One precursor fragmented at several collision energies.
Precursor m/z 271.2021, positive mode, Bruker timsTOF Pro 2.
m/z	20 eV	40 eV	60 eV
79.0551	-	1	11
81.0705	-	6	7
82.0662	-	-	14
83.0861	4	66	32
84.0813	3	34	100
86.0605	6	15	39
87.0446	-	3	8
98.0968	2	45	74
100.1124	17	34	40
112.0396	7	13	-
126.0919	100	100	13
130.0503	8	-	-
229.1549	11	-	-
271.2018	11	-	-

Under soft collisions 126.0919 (C7H12NO+) leads; under hard collisions 84.0813 (C5H10N+) leads.
{"adduct": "[M+H]+", "fragments": "229.1549 C11H21N2O3+; 126.0919 C7H12NO+; 112.0396 C5H6NO2+; 100.1124 C6H14N+; 98.0968 C6H12N+; 86.0605 C4H8NO+; 84.0813 C5H10N+; 83.0861 C6H11+", "formula": "C14H26N2O3", "smiles": "CC1CCCN(C(=O)NCCCC(=O)OC(C)C)C1", "name": "propan-2-yl 4-[(3-methylpiperidine-1-carbonyl)amino]butanoate"}
